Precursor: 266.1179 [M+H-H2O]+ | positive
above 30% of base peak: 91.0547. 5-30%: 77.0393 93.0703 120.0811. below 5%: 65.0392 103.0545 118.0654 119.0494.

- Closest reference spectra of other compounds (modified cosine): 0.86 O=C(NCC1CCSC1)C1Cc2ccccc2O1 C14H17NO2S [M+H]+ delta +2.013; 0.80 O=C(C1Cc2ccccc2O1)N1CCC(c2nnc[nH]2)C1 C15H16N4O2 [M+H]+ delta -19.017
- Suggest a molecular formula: C17H17NO3
- Determine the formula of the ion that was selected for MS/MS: C17H16NO2+
- Annotate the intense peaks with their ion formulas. 120.0811 C8H10N+, 93.0703 C7H9+, 91.0547 C7H7+
- What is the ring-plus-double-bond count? 10
- Structure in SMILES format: O=C(NCc1ccccc1CO)C1COc2ccccc21
- Substance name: N-{[2-(hydroxymethyl)phenyl]methyl}-2,3-dihydro-1-benzofuran-3-carboxamide
- Which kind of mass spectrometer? Bruker timsTOF Pro 2
- CE: 60 eV
- CCS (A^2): 160.1
